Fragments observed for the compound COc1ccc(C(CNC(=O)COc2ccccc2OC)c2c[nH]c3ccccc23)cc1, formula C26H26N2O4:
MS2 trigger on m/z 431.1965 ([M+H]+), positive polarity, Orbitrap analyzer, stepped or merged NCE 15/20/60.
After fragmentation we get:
91.0538 / 3% C7H7+, 109.0644 / 4% C7H9O+, 121.0644 / 6% C8H9O+, 122.0357 / 50% C7H6O2+, 125.0594 / 5% C7H9O2+, 131.0725 / 6% C9H9N+, 135.0800 / 4% C9H11O+, 137.0595 / 6% C8H9O2+, 147.0675 / 5% C9H9NO+, 147.0801 / 12%, 150.0912 / 7% C9H12NO+, 160.0753 / 3% C10H10NO+, 162.0912 / 18% C10H12NO+, 191.0940 / 5% C11H13NO2+, 314.1383 / 100% C18H20NO4+, 323.1387 / 4% C19H19N2O3+
